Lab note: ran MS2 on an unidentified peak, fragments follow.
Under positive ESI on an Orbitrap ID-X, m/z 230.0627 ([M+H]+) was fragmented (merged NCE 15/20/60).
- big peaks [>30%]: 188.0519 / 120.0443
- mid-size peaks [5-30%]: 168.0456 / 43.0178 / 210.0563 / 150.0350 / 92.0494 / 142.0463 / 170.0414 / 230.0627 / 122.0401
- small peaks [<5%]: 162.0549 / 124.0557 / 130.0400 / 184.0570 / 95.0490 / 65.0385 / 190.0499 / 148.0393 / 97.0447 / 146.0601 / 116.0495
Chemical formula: C10H9F2NO3. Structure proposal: CC(=O)Nc1ccccc1C(F)(F)C(=O)O. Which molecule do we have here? 2-(2-acetamidophenyl)-2,2-difluoroacetic acid.
